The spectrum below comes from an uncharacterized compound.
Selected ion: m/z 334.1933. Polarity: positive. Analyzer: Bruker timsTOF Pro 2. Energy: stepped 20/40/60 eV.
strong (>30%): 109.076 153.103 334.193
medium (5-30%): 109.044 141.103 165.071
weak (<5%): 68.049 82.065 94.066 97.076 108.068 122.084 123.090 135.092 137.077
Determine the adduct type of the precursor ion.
[M+H]+
Molecule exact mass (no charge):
333.1853
Which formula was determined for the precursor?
C18H25FN3O2+
Can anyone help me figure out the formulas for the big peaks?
165.071 C10H10FO+, 153.103 C8H13N2O+, 141.103 C7H13N2O+, 135.092 C8H11N2+, 109.076 C6H9N2+, 109.044 C7H6F+, 108.068 C6H8N2+, 82.065 C5H8N+
The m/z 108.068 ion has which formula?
C6H8N2+
From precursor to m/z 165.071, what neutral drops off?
C8H15N3O
Diagnostic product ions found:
109.044 = fluorobenzyl
Which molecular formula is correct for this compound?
C18H24FN3O2
Unsaturation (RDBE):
8
What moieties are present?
alcohol, secondary amine, benzene ring, pyrazole, aryl fluoride
Identity:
2-(4-{[(7-fluoro-2,3,4,5-tetrahydro-1-benzoxepin-5-yl)amino]methyl}-3,5-dimethyl-1H-pyrazol-1-yl)ethan-1-ol
Putative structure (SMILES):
Cc1nn(CCO)c(C)c1CNC1CCCOc2ccc(F)cc21
